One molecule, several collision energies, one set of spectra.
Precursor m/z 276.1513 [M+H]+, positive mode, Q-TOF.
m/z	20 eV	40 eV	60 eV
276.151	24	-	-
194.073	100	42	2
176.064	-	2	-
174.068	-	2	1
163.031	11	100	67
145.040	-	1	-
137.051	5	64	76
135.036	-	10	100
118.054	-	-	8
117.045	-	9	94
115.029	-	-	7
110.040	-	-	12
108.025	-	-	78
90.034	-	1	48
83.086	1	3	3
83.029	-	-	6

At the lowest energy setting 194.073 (C9H9FN3O+) is the base peak; at the highest, 135.036 (C7H4FN2+) is.
Fragments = 194.073 C9H9FN3O+; 163.031 C8H4FN2O+; 137.051 C7H6FN2+; 135.036 C7H4FN2+; 117.045 C7H5N2+
Formula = C15H18FN3O
Name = 4-fluoro-N-methyl-N-(1-methylcyclopentyl)-1H-1,3-benzodiazole-5-carboxamide
Smiles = CN(C(=O)c1ccc2[nH]cnc2c1F)C1(C)CCCC1
